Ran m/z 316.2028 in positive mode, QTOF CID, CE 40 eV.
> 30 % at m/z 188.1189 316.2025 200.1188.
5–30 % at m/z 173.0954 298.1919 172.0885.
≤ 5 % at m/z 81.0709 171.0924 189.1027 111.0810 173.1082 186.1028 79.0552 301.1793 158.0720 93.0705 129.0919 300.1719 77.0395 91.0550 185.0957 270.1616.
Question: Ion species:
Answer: [M+H]+
Question: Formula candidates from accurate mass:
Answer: C13H28F3N3S (-0.3 ppm), C18H25N3O2 (+2.7 ppm), C13H26ClN7 (+5.4 ppm), C11H22FN9O (+7.6 ppm); 18 CHNOPSFCl formulas within 10 ppm
Question: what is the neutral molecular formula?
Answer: C18H25N3O2
Question: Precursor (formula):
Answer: C18H26N3O2+
Question: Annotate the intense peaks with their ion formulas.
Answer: 298.1919 C18H24N3O+; 200.1188 C12H14N3+; 188.1189 C11H14N3+; 172.0885 C10H10N3+; 81.0709 C6H9+
Question: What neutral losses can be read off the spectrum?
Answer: H2O (water) to 298.1919
Question: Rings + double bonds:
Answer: 8
Question: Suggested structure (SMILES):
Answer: CC(C)c1ccc2ncnc(NCC3(CO)CCOCC3)c2c1
Question: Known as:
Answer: [4-({[6-(propan-2-yl)quinazolin-4-yl]amino}methyl)oxan-4-yl]methanol
